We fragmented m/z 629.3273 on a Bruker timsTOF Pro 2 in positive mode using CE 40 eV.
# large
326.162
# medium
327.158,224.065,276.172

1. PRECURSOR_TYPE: [2M+Na]+
2. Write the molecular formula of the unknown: C15H21N5O2
3. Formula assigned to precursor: C30H42N10NaO4+
